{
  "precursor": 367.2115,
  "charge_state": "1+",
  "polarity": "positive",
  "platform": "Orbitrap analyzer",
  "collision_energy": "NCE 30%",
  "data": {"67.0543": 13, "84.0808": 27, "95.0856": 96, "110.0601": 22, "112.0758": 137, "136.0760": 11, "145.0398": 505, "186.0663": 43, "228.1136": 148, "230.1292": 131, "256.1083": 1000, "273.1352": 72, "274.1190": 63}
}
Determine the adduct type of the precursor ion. [M+H]+
State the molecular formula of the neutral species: C21H26N4O2
SMILES: O=C(NCCC1=CCCC1)N1CCC(c2nc(-c3ccccc3)no2)CC1
